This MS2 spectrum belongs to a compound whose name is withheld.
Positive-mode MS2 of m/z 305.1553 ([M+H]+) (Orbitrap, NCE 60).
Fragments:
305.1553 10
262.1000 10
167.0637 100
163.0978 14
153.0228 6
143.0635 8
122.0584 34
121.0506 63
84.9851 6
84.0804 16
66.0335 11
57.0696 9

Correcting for [M+H]+, the parent compound comes out at 305.1553 - 1.0073 = 304.1480 Da.
The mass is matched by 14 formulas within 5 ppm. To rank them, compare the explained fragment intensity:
C11H21FN6OS -0.4 ppm, 100%
C14H20N6S +3.3 ppm, 100%
C13H25ClN4S -2.7 ppm, 70%
C13H22ClFN4O +4.6 ppm, 69%
Equal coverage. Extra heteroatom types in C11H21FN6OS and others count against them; C14H20N6S stands (+3.3 ppm, RDBE 8).
Product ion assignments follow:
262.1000 C11H14N6S+, loss of C3H7
66.0335 C4H4N+, loss of C10H17N5S
57.0696 C4H9+, loss of C10H12N6S; butyl cation
We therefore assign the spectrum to CC(C)Cc1cc(-c2nn3c(CC(C)C)nnc3s2)n[nH]1, a compound of formula C14H20N6S.
